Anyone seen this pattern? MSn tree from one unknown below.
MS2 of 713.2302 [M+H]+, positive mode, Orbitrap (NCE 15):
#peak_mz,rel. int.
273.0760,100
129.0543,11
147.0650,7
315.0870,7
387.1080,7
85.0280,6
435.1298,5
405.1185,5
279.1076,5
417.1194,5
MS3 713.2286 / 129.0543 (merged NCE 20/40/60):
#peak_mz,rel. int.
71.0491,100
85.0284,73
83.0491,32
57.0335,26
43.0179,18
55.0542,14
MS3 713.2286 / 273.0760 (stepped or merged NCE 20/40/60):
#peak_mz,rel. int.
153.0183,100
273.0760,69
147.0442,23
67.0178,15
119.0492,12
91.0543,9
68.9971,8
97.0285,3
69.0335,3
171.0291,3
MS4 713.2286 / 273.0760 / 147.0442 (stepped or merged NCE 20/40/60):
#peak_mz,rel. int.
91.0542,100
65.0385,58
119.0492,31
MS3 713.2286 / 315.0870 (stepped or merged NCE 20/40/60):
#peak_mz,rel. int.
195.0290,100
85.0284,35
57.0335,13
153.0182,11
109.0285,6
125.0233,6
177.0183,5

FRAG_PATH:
C32H41O18+, minus C26H32O15 gives C6H9O3+
C32H41O18+, minus C17H28O13 gives C15H13O5+, minus C6H6O3 gives C9H7O2+
C32H41O18+, minus C15H26O12 gives C17H15O6+
{"formula": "C32H40O18", "class": "Phenylpropanoids and polyketides > Flavonoids > Flavonoid glycosides", "name": "Theaflavanoside II", "smiles": "CC1OC(OC2C(Oc3cc(O)c4c(c3)OC(c3ccc(O)cc3)CC4=O)OC(COC3OCC(O)C(O)C3O)C(O)C2O)C(O)C(O)C1O", "reported_from": "Camellia sinensis"}
